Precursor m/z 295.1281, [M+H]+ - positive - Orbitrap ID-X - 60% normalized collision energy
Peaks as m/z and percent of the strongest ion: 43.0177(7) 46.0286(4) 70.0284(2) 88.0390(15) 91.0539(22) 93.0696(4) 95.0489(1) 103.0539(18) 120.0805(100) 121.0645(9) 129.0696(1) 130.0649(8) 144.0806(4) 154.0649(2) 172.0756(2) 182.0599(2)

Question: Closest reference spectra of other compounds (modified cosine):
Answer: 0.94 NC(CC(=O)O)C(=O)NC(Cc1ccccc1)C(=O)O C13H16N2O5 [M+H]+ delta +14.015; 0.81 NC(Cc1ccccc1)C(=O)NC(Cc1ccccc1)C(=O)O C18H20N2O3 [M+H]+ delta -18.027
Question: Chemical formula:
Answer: C14H18N2O5
Question: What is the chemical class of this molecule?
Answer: Organic acids and derivatives > Carboxylic acids and derivatives > Amino acids, peptides, and analogues
Question: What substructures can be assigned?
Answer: carboxylic acid; ester; amide; methoxy; primary amine; benzene ring
Question: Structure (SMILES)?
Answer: COC(=O)C(Cc1ccccc1)NC(=O)C(N)CC(=O)O
Question: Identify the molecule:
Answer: aspartame
